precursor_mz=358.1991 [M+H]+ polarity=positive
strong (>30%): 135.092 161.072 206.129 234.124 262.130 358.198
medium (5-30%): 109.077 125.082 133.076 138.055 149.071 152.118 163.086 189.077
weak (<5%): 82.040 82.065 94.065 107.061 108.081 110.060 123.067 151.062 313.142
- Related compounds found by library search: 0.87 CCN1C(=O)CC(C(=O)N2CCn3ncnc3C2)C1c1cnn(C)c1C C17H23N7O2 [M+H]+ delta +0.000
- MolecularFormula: C17H23N7O2
- Which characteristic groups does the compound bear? amide; lactam; pyrazole
- SMILES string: n1cc(C2C(C(=O)N3CCn4cnnc4C3)CC(=O)N2CC)c(C)n1C
- MS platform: Bruker timsTOF Pro 2
- Which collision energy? stepped 20/40/60 eV
- CCS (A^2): 180.2
